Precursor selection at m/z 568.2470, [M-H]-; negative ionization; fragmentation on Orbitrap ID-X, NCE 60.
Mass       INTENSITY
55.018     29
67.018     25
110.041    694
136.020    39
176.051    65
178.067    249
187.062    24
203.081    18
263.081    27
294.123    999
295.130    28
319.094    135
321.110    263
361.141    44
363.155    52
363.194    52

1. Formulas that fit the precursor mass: C31H32FN7O3 (-1.4 ppm), C25H45ClF5NOS2 (-1.5 ppm), C25H46Cl2N3O5P (-1.6 ppm), C32H36N5O3P (-2.3 ppm), C30H45ClFNO2S2 (-3.8 ppm); 198 CHNOPSFCl formulas within 5 ppm
2. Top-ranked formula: C31H32FN7O3
3. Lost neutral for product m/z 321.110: C15H18FNO
4. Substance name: CDK9-IN-8
5. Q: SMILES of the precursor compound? c1(C(=O)N(C)C)cc2cnc(Nc3ccc(NC(=O)C4(C(=O)Nc5ccc(F)cc5)CC4)cc3)nc2n1C1CCCC1
